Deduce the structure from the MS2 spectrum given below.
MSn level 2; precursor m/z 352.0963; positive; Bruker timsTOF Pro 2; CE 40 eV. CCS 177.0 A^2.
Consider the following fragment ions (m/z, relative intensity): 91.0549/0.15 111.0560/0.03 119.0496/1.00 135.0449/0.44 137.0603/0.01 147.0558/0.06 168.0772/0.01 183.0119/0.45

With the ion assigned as [M+H]+, the free molecule has mass 352.0963 - 1.0073 = 351.0890.
formula_candidates=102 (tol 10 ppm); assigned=C15H17N3O5S; error=+0.4 ppm; rdbe=9
Interpreting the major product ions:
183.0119 C8H7O3S+, loss of C7H11N3O2
119.0496 C8H7O+, loss of C7H11N3O4S
91.0549 C7H7+, loss of C8H11N3O5S; benzyl/tropylium
Substructures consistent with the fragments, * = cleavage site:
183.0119 *S(=O)(=O)c1ccc2c(c1)CCO2
119.0496 *c1ccc2c(c1)CCO2
Match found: C15H17N3O5S / Cc1nnc(C2CN(S(=O)(=O)c3ccc4c(c3)CCO4)CCO2)o1
